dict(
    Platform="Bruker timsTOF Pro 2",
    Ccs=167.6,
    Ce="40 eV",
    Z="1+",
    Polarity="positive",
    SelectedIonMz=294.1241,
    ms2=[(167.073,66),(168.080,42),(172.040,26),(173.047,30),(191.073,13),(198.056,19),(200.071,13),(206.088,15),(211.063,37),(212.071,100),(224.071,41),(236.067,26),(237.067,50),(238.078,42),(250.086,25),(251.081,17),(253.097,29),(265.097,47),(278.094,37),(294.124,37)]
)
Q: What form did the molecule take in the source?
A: [M+H]+
Q: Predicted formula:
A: C17H15N3O2
Q: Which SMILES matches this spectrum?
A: OC(=O)c1ccc2nc(C=Cc3cn(C)nc3C)ccc2c1
